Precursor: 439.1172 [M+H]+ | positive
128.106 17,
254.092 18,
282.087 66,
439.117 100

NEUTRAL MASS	438.1095
FORMULA	C22H19ClN4O4
PRECURSOR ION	C22H20ClN4O4+
SMILES	COc1ccc(-c2cc3c(=O)n(CC(=O)Nc4cc(Cl)ccc4OC)ccn3n2)cc1
INSTRUMENT	Orbitrap ID-X
COLLISION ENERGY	20% (normalized)
